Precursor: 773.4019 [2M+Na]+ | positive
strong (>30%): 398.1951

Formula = C22H25N5O
Instrument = Bruker timsTOF Pro 2
Collision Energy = 20/40/60 eV combined
